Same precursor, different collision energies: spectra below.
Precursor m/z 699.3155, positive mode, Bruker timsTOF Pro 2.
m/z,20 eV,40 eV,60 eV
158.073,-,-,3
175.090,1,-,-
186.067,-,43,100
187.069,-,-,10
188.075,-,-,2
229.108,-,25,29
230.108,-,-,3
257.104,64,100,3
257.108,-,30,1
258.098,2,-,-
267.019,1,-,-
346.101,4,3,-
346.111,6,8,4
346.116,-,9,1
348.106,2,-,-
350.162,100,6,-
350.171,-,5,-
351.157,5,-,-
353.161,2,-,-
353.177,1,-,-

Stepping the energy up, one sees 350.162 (C19H20N5O2+) lose its lead to 186.067 (C10H8N3O+).
So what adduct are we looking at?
[2M+H]+
Assigned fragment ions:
350.162 C19H20N5O2+, 257.104 C13H13N4O2+, 229.108 C12H13N4O+, 186.067 C10H8N3O+
Assigned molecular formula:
C19H19N5O2
Structure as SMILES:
Cc1nc(-c2cccc(C(=O)NC(C)C(=O)Nc3ccccc3)c2)n[nH]1
What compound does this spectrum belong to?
2-{[3-(5-methyl-1H-1,2,4-triazol-3-yl)phenyl]formamido}-N-phenylpropanamide
